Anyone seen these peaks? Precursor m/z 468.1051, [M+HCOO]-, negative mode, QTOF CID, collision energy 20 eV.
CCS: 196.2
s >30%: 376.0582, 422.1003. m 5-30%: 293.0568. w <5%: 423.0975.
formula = C16H20F3N3O5S
smiles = CCOC(=O)NCC(=O)N1CCN(S(=O)(=O)c2cccc(C(F)(F)F)c2)CC1
